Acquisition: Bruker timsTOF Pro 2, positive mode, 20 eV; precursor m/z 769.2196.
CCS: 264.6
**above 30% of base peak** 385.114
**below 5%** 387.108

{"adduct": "[2M+H]+", "neutral_mass": "384.1068", "formula": "C16H18F2N4O3S"}
